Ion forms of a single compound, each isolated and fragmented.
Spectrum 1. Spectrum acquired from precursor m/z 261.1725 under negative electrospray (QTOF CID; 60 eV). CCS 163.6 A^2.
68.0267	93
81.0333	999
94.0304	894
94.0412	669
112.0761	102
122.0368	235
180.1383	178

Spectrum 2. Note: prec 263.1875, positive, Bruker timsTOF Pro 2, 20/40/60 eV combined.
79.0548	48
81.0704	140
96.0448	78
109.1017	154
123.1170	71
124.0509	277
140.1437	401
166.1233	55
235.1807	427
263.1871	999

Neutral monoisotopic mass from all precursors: 262.1798 from 261.1725 as [M-H]-; 262.1802 from 263.1875 as [M+H]+.
Q: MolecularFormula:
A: C14H22N4O
Q: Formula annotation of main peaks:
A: from the [M-H]- precursor, 180.1383 C11H18NO-; 122.0368 C5H4N3O-; 112.0761 C6H10NO-; 94.0412 C4H4N3-; 81.0333 C5H5O-
Q: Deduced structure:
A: CC1(C)CN(C(=O)CCc2c[nH]nn2)C2CCCC21
Q: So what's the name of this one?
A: rac-1-[(3aR,6aR)-3,3-dimethyl-octahydrocyclopenta[b]pyrrol-1-yl]-3-(1H-1,2,3-triazol-4-yl)propan-1-one
